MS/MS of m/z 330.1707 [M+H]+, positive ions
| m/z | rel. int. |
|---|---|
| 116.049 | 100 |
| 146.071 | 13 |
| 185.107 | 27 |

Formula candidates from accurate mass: C12H23N7O2S (+0.1 ppm), C20H19N5 (-1.9 ppm), C14H24ClN5O2 (+4.8 ppm); 18 CHNOPSFCl formulas within 5 ppm
Candidate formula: C20H19N5
Precursor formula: C20H20N5+
Canonical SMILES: N#Cc1ccc(CN2CCCC2c2nc(-c3ccccc3)n[nH]2)cc1
Instrument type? Orbitrap ID-X
Collision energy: NCE 60%
